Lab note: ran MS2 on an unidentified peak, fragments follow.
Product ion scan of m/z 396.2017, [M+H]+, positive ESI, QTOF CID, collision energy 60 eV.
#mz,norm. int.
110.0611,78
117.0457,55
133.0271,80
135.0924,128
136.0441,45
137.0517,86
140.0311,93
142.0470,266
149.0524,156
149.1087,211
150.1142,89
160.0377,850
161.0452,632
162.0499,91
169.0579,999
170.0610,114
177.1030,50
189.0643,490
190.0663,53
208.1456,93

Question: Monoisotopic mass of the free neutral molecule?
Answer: 395.1933
Question: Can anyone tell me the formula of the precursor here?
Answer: C19H25F3N5O+
Question: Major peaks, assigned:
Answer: 208.1456 C11H18N3O+; 189.0643 C8H8F3N2+; 160.0377 C7H5F3N+; 140.0311 C7H4F2N+; 110.0611 C6H8NO+
Question: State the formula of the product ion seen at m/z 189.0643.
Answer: C8H8F3N2+
Question: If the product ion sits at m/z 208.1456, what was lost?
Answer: C8H7F3N2
Question: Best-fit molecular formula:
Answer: C19H24F3N5O
Question: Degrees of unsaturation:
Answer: 9
Question: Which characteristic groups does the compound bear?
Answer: lactam, secondary amine, pyridine, pyrazole, trifluoromethyl
Question: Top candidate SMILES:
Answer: Cc1nn(C)c(C)c1C1C(CNCc2ncccc2C(F)(F)F)CC(=O)N1C
